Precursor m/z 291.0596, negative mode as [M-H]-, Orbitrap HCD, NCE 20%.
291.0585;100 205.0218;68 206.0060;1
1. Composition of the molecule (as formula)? C11H11F3N2O4
2. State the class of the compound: Trifluoromethylbenzenes
3. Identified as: Hydroxyflutamide
4. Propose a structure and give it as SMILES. CC(C)(O)C(=O)Nc1ccc([N+](=O)[O-])c(C(F)(F)F)c1
